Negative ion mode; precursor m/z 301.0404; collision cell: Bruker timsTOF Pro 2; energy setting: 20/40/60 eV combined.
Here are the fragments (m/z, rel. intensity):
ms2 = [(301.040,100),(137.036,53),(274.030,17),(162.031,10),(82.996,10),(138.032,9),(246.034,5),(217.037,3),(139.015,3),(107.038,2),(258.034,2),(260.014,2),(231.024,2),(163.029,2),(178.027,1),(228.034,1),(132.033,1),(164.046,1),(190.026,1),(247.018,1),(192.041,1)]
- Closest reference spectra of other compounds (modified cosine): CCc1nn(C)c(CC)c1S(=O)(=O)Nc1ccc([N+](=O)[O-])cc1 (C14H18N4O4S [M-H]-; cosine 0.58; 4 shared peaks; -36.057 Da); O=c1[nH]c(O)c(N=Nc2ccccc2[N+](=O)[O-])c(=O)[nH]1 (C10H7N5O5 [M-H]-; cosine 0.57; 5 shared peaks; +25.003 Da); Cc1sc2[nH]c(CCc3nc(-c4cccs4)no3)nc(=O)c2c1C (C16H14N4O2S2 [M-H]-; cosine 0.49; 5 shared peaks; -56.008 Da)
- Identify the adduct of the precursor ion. [M-H]-
- Possible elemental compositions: C13H16ClO4P (+0.7 ppm), C13H10N4O3S (+1.0 ppm), C8H16FN2O5PS (-8.2 ppm), C11H9F3N4OS (+9.1 ppm); 65 CHNOPSFCl formulas within 10 ppm
- Composition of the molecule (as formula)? C13H10N4O3S
- Which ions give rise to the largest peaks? 138.032 C5H4N3O2-, 137.036 C6H5N2O2-, 82.996 C4H3S-
- Any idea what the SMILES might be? n1c(CNc2ccc([N+](=O)[O-])cn2)coc1-c1cccs1
